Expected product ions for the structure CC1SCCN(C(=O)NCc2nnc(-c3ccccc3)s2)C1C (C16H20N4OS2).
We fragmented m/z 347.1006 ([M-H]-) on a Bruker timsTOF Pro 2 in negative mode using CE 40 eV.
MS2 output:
70.065 8
87.002 18
112.982 100
122.036 3
123.057 4
130.070 36
130.076 4
136.022 7
216.023 3
CCS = 187.2
